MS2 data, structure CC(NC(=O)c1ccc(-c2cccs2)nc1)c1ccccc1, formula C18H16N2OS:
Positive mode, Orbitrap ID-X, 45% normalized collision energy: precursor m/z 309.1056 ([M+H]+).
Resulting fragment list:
s above 30% of base peak:
205.0429
m 5-30%:
162.0371 / 178.0321 / 190.0320 / 309.1054
